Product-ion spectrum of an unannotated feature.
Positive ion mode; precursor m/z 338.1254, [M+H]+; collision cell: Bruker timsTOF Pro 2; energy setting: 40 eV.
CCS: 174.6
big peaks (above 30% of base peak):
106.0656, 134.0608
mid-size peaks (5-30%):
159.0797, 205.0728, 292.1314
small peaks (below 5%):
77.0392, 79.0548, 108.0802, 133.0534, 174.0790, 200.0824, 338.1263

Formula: C17H15N5O3
Smiles: Cc1ccc(C(=O)Nc2ccnn2-c2ccc([N+](=O)[O-])cc2)c(C)n1
